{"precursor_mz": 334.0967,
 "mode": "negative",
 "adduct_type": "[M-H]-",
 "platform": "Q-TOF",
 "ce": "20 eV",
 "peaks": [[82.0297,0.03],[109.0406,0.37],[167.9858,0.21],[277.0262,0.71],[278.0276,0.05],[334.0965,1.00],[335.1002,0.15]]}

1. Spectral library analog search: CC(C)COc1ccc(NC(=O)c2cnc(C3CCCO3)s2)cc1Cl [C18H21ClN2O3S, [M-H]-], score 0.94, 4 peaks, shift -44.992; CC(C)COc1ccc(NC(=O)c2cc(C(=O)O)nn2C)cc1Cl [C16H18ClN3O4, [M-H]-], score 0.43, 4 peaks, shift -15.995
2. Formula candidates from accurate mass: C16H18ClN3O3 (+0.9 ppm), C11H21ClF3N3OS (-1.8 ppm), C8H22ClN5O5S (+2.9 ppm), C14H14F5N3O (-5.2 ppm), C12H22N3O4PS (-8.6 ppm); 71 CHNOPSFCl formulas within 10 ppm
3. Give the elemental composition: C16H18ClN3O3
4. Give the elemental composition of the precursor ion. C16H17ClN3O3-
5. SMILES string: c1c(NC(=O)Cn2cccnc2=O)ccc(OCC(C)C)c1Cl
